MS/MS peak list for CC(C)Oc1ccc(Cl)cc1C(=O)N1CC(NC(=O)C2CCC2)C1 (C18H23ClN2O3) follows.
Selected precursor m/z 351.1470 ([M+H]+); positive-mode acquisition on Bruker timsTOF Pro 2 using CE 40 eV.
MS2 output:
M/Z          int          annotation
74.061       0.02
99.000       0.03         C5H4Cl+
126.995      0.05         C6H4ClO+
128.072      0.03
154.990      1.00         C7H4ClO2+
155.119      0.12         C8H15N2O+
172.017      0.06
179.027      0.08         C10H8ClO+
228.044      0.08
